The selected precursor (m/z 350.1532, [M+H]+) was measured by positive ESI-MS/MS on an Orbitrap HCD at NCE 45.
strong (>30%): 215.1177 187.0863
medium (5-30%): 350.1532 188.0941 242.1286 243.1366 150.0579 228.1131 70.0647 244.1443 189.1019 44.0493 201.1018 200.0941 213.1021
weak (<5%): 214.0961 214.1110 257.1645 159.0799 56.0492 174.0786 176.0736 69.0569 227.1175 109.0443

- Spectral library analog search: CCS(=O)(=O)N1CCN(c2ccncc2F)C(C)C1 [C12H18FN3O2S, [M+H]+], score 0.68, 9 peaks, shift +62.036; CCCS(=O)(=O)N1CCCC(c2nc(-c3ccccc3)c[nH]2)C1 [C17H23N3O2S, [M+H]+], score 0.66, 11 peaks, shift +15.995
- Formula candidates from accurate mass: C17H23N3O3S (-0.3 ppm), C14H27ClF3NOS (+1.5 ppm), C17H20F5NO (-1.7 ppm), C12H24ClN7OS (+2.2 ppm), C17H21ClFN5 (-2.9 ppm); 33 CHNOPSFCl formulas within 5 ppm
- Which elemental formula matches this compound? C17H23N3O3S
- Main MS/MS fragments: 242.1286 C14H16N3O+, 215.1177 C13H15N2O+, 188.0941 C11H12N2O+, 187.0863 C11H11N2O+, 150.0579 C5H12NO2S+
- Annotated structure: c1(-c2cc3n(n2)CCCN(S(=O)(=O)CCC)C3)cccc(OC)c1
- Exam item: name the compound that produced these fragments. 2-(3-METHOXYPHENYL)-5-(PROPANE-1-SULFONYL)-4H,5H,6H,7H,8H-PYRAZOLO[1,5-A][1,4]DIAZEPINE
